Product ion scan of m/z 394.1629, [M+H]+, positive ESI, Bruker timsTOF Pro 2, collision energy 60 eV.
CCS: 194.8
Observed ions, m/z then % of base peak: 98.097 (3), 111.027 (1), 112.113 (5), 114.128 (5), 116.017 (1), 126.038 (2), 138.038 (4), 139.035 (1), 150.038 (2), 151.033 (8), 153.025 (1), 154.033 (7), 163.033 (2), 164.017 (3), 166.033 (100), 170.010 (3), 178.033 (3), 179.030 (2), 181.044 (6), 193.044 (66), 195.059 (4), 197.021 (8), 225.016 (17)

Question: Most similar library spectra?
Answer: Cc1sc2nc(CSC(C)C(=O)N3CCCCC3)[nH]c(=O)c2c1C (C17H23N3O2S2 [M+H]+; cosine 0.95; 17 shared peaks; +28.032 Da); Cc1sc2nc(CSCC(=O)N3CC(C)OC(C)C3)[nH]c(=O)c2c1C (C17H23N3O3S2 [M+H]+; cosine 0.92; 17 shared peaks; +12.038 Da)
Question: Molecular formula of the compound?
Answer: C19H27N3O2S2
Question: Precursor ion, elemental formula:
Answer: C19H28N3O2S2+
Question: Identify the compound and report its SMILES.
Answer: Cc1sc2nc(CSC(C)C(=O)N3CCC(C)CC3C)[nH]c(=O)c2c1C
